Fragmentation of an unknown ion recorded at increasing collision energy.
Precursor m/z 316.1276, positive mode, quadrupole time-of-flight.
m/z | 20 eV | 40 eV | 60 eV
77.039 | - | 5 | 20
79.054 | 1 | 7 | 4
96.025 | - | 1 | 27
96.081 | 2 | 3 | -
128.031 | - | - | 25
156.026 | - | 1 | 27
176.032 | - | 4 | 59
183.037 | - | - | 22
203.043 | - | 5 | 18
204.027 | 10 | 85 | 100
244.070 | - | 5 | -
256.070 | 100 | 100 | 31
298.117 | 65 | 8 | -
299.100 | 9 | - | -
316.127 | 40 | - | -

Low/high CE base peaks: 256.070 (C11H9F3N3O+) / 204.027 (C8H5F3NO2+).
- Ionization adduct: [M+H]+
- Fragment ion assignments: 298.117 C14H15F3N3O+, 256.070 C11H9F3N3O+, 204.027 C8H5F3NO2+, 203.043 C8H6F3N2O+, 176.032 C7H5F3NO+, 128.031 C6H4F2N+, 77.039 C6H5+
- Candidate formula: C14H16F3N3O2
- Connectivity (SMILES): NC12CCC1CN(C(=O)c1cccn(CC(F)(F)F)c1=O)C2
